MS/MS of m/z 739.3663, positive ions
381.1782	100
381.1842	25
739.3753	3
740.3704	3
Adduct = [2M+Na]+
Formula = C20H26N2O4
Precursor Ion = C40H52N4NaO8+
Fragments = 381.1782 C20H26N2NaO4+
Instrument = Bruker timsTOF Pro 2
Collision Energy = 20 eV
Ccs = 271.1
